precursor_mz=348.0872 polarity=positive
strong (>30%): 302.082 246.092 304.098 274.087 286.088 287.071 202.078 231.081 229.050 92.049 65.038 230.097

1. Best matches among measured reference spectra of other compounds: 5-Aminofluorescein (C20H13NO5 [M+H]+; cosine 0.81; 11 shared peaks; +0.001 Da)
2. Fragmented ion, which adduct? [M+H]+
3. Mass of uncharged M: 347.0794
4. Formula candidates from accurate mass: C20H13NO5 (+1.6 ppm), C18H15F2NO2S (+2.2 ppm), C15H14ClF4N3 (-3.8 ppm), C12H17F4NO4S (-4.4 ppm); 44 CHNOPSFCl formulas within 5 ppm
5. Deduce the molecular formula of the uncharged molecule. C20H13NO5
6. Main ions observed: 304.098 C19H14NO3+; 302.082 C19H12NO3+; 274.087 C18H12NO2+
7. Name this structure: 6-Aminofluorescein
8. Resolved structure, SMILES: c1cc2c(cc1O)Oc1cc(O)ccc1C21OC(=O)c2ccc(N)cc21
9. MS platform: Orbitrap ID-X
10. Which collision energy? NCE 75
